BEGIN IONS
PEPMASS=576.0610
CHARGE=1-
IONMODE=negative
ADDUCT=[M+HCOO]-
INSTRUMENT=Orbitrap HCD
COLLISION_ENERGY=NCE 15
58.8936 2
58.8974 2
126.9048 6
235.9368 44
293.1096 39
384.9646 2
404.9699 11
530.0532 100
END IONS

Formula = C21H21F3IN3O2
Name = Cobimetinib
Smiles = O=C(c1ccc(F)c(F)c1Nc1ccc(I)cc1F)N1CC(O)(C2CCCCN2)C1
